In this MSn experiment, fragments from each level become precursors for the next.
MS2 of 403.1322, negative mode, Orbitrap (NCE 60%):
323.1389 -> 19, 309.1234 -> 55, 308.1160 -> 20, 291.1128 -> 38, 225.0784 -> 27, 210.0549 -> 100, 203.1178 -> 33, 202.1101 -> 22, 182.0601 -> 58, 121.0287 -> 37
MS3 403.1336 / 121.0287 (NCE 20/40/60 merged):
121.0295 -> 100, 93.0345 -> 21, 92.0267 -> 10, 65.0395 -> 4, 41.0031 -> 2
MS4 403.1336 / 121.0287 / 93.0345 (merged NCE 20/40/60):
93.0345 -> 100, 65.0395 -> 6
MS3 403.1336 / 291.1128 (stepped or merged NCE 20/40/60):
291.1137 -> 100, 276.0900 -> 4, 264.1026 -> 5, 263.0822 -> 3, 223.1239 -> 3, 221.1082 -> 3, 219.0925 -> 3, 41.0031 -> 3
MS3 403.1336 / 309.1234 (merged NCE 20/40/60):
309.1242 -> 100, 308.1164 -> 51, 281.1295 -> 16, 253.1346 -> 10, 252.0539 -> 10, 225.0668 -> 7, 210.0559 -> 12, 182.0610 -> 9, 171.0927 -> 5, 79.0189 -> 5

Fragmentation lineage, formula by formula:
C20H23N2O5S-, minus C13H18N2O3S gives C7H5O2-, minus CO gives C6H5O-
adduct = [M-H]-
formula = C20H24N2O5S
smiles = COc1ccc(S(=O)(=O)Nc2ccc(C)c(N3CCCCC3=O)c2)c(OC)c1
